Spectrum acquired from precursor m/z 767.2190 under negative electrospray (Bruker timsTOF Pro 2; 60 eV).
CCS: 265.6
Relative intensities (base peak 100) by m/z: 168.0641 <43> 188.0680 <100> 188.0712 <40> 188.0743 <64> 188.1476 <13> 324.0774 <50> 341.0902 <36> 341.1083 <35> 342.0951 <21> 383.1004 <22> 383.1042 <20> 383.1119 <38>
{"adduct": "[2M-H]-", "neutral_mass": "384.1119", "precursor_ion": "C36H37F6N4O4S2-", "formula": "C18H19F3N2O2S", "rdbe": "9", "groups": "amide, benzene ring, thiophene, trifluoromethyl", "name": "3-acetamido-3-(thiophen-2-yl)-N-[3-(3,3,3-trifluoropropyl)phenyl]propanamide", "smiles": "CC(=O)NC(CC(=O)Nc1cccc(CCC(F)(F)F)c1)c1cccs1"}
